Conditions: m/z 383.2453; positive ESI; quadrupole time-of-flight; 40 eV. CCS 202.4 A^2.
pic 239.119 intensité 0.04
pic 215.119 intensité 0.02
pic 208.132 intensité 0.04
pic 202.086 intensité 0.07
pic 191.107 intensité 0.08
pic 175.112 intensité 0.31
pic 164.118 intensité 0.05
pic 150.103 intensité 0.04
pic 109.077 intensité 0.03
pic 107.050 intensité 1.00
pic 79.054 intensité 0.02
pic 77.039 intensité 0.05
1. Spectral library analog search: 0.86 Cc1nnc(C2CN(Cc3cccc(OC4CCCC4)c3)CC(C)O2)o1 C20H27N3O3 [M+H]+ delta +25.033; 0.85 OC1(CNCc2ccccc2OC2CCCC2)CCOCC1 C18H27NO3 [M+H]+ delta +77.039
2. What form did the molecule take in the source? [M+H]+
3. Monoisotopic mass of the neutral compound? 382.2369
4. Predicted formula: C22H30N4O2
5. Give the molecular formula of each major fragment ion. 239.119 C15H15N2O+; 202.086 C12H12NO2+; 175.112 C12H15O+; 164.118 C9H14N3+; 150.103 C8H12N3+; 107.050 C7H7O+; 77.039 C6H5+
6. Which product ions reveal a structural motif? 77.039 = phenyl
7. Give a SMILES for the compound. CCn1cc(C2NC(=O)CCC2NCc2cccc(OC3CCCC3)c2)cn1
